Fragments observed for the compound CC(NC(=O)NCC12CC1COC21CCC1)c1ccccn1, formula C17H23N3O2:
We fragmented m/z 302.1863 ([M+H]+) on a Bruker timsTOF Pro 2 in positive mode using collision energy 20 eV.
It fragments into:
**Big peaks, >30%** 123.0921 [C7H11N2+], 149.0715 [C8H9N2O+]
**Mid-size peaks, 5-30%** 106.0653 [C7H8N+], 302.1872 [C17H24N3O2+]
**Small peaks, <5%** 154.1237 [C9H16NO+]
